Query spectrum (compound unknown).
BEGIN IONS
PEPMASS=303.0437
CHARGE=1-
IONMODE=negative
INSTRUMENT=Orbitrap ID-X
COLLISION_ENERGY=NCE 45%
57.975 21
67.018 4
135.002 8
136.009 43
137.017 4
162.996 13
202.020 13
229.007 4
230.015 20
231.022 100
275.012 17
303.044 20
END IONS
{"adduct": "[M-H]-", "formula": "C14H12N2O4S", "smiles": "CCOC(=O)c1sc(NC(=O)c2ccco2)c(C#N)c1C"}
